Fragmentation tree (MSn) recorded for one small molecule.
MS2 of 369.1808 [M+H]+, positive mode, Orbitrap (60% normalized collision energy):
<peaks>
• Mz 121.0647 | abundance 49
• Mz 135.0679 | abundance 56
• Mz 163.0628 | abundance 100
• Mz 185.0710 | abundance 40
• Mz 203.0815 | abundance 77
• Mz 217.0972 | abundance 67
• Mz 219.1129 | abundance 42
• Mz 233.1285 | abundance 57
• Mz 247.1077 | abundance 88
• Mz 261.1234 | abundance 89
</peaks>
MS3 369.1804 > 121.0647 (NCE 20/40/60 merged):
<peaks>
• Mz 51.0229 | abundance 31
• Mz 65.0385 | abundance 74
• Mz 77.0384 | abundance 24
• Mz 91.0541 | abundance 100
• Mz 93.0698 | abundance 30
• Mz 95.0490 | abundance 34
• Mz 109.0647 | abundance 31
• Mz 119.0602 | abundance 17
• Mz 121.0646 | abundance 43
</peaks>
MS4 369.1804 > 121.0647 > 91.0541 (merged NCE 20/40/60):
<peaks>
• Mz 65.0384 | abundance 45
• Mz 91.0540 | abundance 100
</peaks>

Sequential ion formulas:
C21H25N2O4+ -(C13H16N2O3)-> C8H9O+ -(CH2O)-> C7H7+
Question: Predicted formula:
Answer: C21H24N2O4
Question: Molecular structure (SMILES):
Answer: COc1cc(NC(=O)COc2cccc(C)c2)ccc1N1CCCCC1=O
